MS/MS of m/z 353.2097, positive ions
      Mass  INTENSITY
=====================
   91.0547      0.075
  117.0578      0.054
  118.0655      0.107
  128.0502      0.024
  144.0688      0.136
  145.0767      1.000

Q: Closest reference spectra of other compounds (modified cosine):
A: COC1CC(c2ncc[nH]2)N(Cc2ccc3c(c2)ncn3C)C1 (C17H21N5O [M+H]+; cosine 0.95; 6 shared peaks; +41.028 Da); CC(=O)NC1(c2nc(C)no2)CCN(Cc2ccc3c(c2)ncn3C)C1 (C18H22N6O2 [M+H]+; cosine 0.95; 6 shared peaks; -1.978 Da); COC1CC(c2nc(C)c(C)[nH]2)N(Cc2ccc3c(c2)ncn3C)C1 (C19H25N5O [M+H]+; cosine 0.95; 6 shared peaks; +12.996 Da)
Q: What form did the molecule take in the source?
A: [M+H]+
Q: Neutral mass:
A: 352.2012
Q: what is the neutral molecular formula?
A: C19H24N6O
Q: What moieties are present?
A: lactam, secondary amine, benzene ring, imidazole
Q: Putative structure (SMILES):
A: CN1C(=O)CC(CNCc2ccc3c(c2)ncn3C)C1c1nccn1C
Q: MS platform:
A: Bruker timsTOF Pro 2
Q: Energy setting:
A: 60 eV
Q: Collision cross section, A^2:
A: 181.2
